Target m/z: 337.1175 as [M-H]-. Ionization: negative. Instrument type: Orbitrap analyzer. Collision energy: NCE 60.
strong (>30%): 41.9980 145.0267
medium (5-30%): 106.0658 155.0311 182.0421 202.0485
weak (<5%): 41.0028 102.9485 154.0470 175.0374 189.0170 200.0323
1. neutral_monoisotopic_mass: 338.1242
2. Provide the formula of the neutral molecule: C17H17F3N2O2
3. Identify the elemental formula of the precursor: C17H16F3N2O2-
4. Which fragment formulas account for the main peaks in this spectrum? 202.0485 C9H7F3NO-; 182.0421 C9H6F2NO-; 175.0374 C8H6F3O-; 155.0311 C8H5F2O-; 145.0267 C7H4F3-; 106.0658 C7H8N-; 41.9980 CNO-
5. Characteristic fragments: 41.9980 = cyanate
6. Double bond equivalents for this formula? 9
7. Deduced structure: Cc1ccc(NC(=O)NCC(O)c2ccc(C(F)(F)F)cc2)cc1
